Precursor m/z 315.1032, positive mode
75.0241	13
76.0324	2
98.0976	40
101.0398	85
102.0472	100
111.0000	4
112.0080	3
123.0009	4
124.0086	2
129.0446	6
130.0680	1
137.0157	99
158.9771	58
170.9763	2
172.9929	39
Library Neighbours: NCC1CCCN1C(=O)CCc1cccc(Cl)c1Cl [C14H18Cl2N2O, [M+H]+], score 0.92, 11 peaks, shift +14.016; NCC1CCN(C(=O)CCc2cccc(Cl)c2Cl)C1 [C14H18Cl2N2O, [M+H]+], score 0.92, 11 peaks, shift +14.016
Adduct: [M+H]+
Formula: C15H20Cl2N2O
Fragments: 158.9771 C7H5Cl2+, 137.0157 C8H6Cl+, 102.0472 C8H6+, 101.0398 C8H5+, 98.0976 C6H12N+
Smiles: CC1CC(N)CCN1C(=O)CCc1cccc(Cl)c1Cl
Instrument: Bruker timsTOF Pro 2
Collision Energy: 60 eV
Ccs: 167.4
